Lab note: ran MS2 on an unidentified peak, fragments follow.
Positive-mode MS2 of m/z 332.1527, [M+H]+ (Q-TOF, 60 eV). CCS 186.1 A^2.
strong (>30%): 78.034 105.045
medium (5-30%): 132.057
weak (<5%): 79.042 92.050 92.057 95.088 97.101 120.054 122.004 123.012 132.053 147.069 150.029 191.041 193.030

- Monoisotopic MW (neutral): 331.1467
- Best-matching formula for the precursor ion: C16H22N5OS+
- Neutral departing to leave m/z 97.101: C9H9N5OS
- Which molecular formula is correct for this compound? C16H21N5OS
- Please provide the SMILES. CC1CCCCC1NC(=O)CSc1n[nH]c(-c2ccccn2)n1
